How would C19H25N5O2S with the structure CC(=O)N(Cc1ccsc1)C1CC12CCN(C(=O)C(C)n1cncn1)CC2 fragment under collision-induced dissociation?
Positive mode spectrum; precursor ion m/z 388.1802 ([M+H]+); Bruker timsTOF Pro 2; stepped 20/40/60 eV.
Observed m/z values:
peakList <- data.frame(mz = c(97.011, 388.181, 126.038, 108.081, 346.170, 319.148),
  intensity = c(100, 62, 6, 5, 4, 2),
  ann = c("C5H5S+", "C19H26N5O2S+", "C6H8NS+", "C7H10N+", "C17H24N5OS+", "C17H23N2O2S+"))
CCS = 190.6
